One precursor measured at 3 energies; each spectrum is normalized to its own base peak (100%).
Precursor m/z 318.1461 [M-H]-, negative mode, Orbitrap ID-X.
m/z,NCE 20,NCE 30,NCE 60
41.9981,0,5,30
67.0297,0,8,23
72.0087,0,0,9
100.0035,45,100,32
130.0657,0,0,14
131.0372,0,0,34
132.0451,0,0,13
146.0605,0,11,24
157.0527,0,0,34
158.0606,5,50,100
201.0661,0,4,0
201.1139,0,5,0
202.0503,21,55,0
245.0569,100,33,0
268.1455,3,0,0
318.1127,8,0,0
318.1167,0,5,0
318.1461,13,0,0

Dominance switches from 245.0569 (C12H9N2O4-) to 158.0606 (C10H8NO-) across the collision energy range.
{"fragments": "245.0569 C12H9N2O4-; 202.0503 C11H8NO3-; 158.0606 C10H8NO-; 157.0527 C10H7NO-; 146.0605 C9H8NO-; 132.0451 C8H6NO-; 131.0372 C8H5NO-; 130.0657 C9H8N-", "formula": "C16H21N3O4", "smiles": "CC(C)N(C)C(=O)NC(Cc1c[nH]c2ccc(O)cc12)C(=O)O"}
